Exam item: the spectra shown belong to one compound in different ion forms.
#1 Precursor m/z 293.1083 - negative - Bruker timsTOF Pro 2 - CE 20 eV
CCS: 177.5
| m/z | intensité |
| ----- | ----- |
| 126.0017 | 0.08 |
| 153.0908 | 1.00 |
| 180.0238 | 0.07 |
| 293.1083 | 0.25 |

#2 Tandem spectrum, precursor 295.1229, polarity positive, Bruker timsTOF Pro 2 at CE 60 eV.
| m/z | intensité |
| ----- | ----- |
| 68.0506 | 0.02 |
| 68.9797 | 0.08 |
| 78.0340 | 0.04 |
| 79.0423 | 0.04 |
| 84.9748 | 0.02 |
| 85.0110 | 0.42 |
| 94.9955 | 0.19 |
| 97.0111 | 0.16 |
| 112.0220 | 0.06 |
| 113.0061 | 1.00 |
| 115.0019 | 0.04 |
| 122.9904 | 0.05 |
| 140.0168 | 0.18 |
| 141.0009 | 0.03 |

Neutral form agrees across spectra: 294.1156 from 293.1083 as [M-H]-, 294.1156 from 295.1229 as [M+H]+.
What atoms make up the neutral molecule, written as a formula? C13H18N4O2S. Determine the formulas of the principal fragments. from the [M-H]- precursor, 180.0238 C7H6N3OS-, 126.0017 C5H4NOS-. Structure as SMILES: CC(C)(C)Cc1nnc(NCc2cc(C(N)=O)cs2)o1.
